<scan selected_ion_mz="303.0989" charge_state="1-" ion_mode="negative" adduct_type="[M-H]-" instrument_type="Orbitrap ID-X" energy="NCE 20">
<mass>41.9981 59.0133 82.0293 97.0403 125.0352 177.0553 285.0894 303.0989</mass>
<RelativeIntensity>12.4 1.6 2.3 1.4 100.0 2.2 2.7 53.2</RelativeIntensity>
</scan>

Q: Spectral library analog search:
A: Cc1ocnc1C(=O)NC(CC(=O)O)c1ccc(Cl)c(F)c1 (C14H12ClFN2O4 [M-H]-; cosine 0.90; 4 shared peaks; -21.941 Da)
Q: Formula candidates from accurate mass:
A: C15H16N2O5 (+0.8 ppm), C12H17FN2O6 (-2.9 ppm), C8H13F5N6O (-3.0 ppm); 25 CHNOPSFCl formulas within 5 ppm
Q: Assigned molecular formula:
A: C15H16N2O5
Q: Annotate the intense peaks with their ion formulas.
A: 125.0352 C5H5N2O2-; 41.9981 CNO-
Q: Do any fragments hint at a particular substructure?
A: 41.9981 = cyanate
Q: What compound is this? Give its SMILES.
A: COc1cccc(C(CC(=O)O)NC(=O)c2ncoc2C)c1
